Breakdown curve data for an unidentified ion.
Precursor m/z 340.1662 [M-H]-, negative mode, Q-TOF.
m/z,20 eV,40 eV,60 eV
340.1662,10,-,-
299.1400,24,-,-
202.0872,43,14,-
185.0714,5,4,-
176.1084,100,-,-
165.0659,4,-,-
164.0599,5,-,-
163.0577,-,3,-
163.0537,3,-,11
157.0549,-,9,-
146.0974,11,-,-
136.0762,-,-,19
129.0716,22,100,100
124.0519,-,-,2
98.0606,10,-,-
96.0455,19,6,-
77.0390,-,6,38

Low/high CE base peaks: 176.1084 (C11H14NO-) / 129.0716 (C10H9-).
Formula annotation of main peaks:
299.1400 C17H19N2O3-, 202.0872 C12H12NO2-, 176.1084 C11H14NO-, 146.0974 C10H12N-, 136.0762 C8H10NO-, 129.0716 C10H9-, 96.0455 C5H6NO-, 77.0390 C6H5-
What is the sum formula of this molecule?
C19H23N3O3
Please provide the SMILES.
Cc1noc(C2CC2)c1NC(=O)NC(c1ccccc1)C1CCCO1
